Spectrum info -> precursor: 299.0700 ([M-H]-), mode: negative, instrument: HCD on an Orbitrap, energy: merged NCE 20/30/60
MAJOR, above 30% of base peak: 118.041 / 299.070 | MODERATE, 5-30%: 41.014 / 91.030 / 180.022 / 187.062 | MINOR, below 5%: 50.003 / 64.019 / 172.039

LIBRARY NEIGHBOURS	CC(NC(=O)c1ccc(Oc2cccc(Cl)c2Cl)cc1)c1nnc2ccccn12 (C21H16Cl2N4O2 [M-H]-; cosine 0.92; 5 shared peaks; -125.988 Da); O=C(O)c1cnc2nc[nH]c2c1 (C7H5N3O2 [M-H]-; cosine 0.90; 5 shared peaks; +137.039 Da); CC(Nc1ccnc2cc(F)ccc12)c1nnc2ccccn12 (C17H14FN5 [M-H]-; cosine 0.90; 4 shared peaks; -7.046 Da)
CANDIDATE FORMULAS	C10H18F2N2O2S2 (-1.7 ppm), C15H13ClN4O (-1.7 ppm), C11H22FO2PS2 (-3.4 ppm); 30 CHNOPSFCl formulas within 5 ppm
FORMULA	C15H13ClN4O
FRAGMENTS	187.062 C9H7N4O-; 180.022 C9H7ClNO-; 118.041 C6H4N3-
RDBE	11
SMILES	CC(NC(=O)c1ccc(Cl)cc1)c1nnc2ccccn12
